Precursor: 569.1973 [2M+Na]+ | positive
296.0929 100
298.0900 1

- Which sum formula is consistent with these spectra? C12H19NO4S
- Proposed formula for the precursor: C24H38N2NaO8S2+
- Give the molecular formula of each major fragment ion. 296.0929 C12H19NNaO4S+
- Instrument: Bruker timsTOF Pro 2
- Energy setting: 20/40/60 eV combined
- Collision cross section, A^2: 237.2
